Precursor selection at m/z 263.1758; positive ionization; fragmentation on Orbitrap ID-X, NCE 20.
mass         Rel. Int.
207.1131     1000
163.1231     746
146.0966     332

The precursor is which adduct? [M+H]+. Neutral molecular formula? C15H22N2O2. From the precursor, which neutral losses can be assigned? C4H8 (butene) to 207.1131, C5H8O2 (a Boc group, as isobutene + CO2) to 163.1231. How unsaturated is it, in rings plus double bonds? 6. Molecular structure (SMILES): CC(C)(C)OC(=O)NCC1CNc2ccccc2C1.
